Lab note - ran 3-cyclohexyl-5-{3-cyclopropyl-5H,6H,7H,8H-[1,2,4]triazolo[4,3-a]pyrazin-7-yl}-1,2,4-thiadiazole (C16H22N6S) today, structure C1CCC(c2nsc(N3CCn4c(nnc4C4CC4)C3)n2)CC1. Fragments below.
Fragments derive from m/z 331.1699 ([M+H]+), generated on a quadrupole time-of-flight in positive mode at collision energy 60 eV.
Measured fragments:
m/e|intensity|Annotation
68.0495|100|
74.0061|11|
81.0445|13|
81.0700|13|C6H9+
83.0857|19|C6H11+
101.0171|46|
108.0558|15|C5H6N3+
110.0715|25|C5H8N3+
122.0718|95|C6H8N3+
136.0873|62|C7H10N3+
142.0694|22|
148.0874|16|C8H10N3+
163.0981|63|C8H11N4+
190.1090|85|
